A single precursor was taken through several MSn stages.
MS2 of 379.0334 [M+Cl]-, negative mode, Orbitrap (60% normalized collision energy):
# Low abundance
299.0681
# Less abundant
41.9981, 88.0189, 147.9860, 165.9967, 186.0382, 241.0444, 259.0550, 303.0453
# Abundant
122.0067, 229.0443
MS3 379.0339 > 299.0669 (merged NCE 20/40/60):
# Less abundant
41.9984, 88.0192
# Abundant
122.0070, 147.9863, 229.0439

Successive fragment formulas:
C14H14ClF2N2O4S- -(CHClO2)-> C13H13F2N2O2S-
Formula: C14H14F2N2O4S
Smiles: O=C(NC1CCOCCC1(F)F)c1cc2sc(C(=O)O)cc2[nH]1
